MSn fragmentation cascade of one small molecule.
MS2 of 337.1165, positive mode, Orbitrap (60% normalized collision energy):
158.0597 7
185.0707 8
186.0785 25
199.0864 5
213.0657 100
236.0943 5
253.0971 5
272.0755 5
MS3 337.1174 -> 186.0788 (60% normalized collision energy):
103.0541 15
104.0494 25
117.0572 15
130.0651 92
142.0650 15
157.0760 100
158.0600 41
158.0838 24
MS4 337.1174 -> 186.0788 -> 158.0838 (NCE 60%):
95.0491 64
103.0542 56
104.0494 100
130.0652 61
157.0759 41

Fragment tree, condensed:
C17H16F3N2O2+ -(C6H6F3O)-> C11H10N2O+ -(CO)-> C10H10N2+
Adduct: [M+H]+
Formula: C17H15F3N2O2
Smiles: c1ccc(-c2ccc(OC)c(NC(=O)C3(C(F)(F)F)CC3)c2)cn1
